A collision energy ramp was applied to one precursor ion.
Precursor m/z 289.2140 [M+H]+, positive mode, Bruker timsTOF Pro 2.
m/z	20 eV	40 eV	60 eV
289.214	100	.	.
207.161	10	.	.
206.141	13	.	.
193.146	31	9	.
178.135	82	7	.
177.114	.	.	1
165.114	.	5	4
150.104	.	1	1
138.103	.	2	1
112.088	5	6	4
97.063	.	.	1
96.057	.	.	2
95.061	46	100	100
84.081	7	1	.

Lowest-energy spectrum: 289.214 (C15H25N6+) on top. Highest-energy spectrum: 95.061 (C5H7N2+) on top.
- Which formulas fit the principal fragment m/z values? 207.161 C11H19N4+; 193.146 C10H17N4+; 178.135 C10H16N3+; 95.061 C5H7N2+
- Elemental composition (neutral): C15H24N6
- Which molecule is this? 1-[(1-methyl-1H-pyrazol-5-yl)methyl]-2-[5-(propan-2-yl)-1H-1,2,4-triazol-3-yl]piperidine
- Connectivity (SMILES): CC(C)c1nc(C2CCCCN2Cc2ccnn2C)n[nH]1
